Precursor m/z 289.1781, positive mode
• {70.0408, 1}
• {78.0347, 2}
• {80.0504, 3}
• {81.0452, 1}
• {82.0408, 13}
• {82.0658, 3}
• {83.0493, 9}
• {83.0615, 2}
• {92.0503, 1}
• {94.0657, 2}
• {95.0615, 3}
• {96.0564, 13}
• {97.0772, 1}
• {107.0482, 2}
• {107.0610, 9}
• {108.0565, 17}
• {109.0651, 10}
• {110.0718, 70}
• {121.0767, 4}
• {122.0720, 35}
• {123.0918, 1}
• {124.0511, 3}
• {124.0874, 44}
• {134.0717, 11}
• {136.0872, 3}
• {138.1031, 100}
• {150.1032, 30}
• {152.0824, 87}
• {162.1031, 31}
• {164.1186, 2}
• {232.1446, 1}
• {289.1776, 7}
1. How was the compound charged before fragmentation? [M+H]+
2. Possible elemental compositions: C14H20N6O (+3.3 ppm), C14H28N2S2 (+5.0 ppm), C18H24O3 (-6.0 ppm), C13H24N2O5 (+8.0 ppm); 15 CHNOPSFCl formulas within 10 ppm
3. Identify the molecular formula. C14H20N6O
4. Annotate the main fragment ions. 152.0824 C7H10N3O+; 138.1031 C7H12N3+; 124.0874 C6H10N3+; 122.0720 C6H8N3+; 110.0718 C5H8N3+
5. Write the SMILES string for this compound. Cc1cc(C)nc(N(C)CC2OCCC2c2ncn[nH]2)n1
6. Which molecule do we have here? N,4,6-trimethyl-N-{[(2S,3S)-3-(1H-1,2,4-triazol-5-yl)oxolan-2-yl]methyl}pyrimidin-2-amine
7. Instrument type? Bruker timsTOF Pro 2
8. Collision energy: 40 eV
9. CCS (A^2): 165.2
